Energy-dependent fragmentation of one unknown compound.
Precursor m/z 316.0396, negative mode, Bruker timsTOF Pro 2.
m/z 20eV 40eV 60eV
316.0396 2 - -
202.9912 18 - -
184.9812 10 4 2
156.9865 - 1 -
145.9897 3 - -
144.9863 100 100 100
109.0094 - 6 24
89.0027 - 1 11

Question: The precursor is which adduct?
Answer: [M-H]-
Question: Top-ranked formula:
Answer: C13H13ClFNO5
Question: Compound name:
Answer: 4-[2-(2-chloro-4-fluorophenoxy)acetyl]morpholine-3-carboxylic acid
Question: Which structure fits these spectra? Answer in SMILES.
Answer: O=C(O)C1COCCN1C(=O)COc1ccc(F)cc1Cl
